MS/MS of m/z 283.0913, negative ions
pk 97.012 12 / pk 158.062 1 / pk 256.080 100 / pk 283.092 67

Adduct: [M-H]-
Neutral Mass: 284.0983
Formula: C16H16N2OS
Smiles: Cc1ccc(C(=O)Nc2ccc(C(C)(C)C#N)cc2)s1
Instrument: Bruker timsTOF Pro 2
Collision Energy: 20 eV
Ccs: 175.7
